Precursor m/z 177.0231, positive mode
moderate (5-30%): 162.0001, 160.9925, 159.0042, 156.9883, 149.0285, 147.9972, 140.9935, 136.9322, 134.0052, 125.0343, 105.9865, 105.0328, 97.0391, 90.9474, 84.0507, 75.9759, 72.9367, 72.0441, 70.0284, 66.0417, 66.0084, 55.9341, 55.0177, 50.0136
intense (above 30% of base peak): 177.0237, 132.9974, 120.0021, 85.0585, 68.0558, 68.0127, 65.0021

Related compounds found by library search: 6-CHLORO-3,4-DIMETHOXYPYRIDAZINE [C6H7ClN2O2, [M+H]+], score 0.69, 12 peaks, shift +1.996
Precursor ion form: [M+H]+
Which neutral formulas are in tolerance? C7H4N4S (+0.9 ppm), C6H6ClFN2O (+3.2 ppm), C5H6FN2O2P (+4.2 ppm); 4 CHNOPSFCl formulas within 5 ppm
Which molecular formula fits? C6H6ClFN2O
RDBE: 4
MS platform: Orbitrap ID-X
Energy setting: NCE 45
